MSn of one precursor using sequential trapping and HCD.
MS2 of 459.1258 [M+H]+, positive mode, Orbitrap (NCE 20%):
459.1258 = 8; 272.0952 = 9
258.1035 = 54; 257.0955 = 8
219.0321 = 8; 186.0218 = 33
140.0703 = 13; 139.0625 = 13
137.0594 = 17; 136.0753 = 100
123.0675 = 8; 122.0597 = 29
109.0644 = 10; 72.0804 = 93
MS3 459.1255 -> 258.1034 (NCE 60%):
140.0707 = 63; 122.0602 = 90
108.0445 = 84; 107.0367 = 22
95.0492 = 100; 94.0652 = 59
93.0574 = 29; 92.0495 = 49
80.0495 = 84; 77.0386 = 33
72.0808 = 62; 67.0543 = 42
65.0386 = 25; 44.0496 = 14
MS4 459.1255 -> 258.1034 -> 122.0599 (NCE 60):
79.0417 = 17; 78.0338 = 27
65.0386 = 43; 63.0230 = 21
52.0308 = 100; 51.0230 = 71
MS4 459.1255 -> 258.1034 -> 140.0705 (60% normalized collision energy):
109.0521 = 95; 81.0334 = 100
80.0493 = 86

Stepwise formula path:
C19H27N2O7S2+ -(C8H9O4S)-> C11H18N2O3S+ -(C4H10NO2S)-> C7H8NO+
FORMULA: C19H26N2O7S2
SMILES: CCN(CC)S(=O)(=O)c1ccc(OC)c(NS(=O)(=O)c2cc(OC)ccc2OC)c1
